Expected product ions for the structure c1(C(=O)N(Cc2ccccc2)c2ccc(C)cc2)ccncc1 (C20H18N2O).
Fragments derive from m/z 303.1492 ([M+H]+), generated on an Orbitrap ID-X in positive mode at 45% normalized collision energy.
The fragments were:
{"x": [285.139, 212.095, 197.071, 196.112, 184.100, 80.049, 79.042], "intensity": [6, 9, 6, 9, 10, 13, 100], "assignment": ["C20H17N2+", "C13H12N2O+", "C12H9N2O+", "C14H14N+", "C12H12N2+", "C5H6N+", "C5H5N+"]}
